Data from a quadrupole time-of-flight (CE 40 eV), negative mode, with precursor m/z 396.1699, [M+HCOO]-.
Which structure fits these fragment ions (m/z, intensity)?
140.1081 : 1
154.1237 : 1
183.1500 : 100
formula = C18H26ClN3O2
rdbe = 7
groups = amide, urea, benzene ring, aryl chloride
smiles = O=C(CC1CCCCC1)NCCNC(=O)NCc1ccc(Cl)cc1
